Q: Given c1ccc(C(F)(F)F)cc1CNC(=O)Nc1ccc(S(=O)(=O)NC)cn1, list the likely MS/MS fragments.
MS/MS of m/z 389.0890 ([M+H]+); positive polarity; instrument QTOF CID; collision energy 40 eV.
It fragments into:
strong (>30%): 159.042 [C8H6F3+] 188.049
medium (5-30%): 94.053 [C5H6N2+] 95.061 [C5H7N2+] 111.056 159.023 190.046 214.029
weak (<5%): 78.034 [C5H4N+] 107.061 109.044 185.002 [C6H5N2O3S+]
